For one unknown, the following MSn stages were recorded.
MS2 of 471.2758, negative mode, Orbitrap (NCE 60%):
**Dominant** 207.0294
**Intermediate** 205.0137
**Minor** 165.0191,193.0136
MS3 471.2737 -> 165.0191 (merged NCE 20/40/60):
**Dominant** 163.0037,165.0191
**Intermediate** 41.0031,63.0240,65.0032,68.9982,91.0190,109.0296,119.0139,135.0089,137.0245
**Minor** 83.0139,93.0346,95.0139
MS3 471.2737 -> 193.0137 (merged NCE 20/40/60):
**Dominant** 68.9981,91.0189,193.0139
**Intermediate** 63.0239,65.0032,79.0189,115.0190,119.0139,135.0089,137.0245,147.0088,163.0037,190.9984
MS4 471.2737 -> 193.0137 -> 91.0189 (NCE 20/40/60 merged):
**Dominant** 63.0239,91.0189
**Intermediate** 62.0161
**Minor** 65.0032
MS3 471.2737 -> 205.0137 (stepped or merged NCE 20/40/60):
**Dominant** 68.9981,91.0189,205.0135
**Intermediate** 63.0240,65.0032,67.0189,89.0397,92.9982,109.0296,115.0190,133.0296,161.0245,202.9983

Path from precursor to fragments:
C28H39O6- -(C20H34O2)-> C8H5O4-
C28H39O6- -(C19H34O)-> C9H5O5-
C28H39O6- -(C18H34O)-> C10H5O5-
State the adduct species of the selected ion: [M-H]-. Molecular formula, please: C28H40O6. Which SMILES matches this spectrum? CC(C)CC(c1c(O)c(C=O)c(O)c(C=O)c1O)C1(C)CCC2C1C1C(CCC2(C)O)C1(C)C. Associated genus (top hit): Eucalyptus.
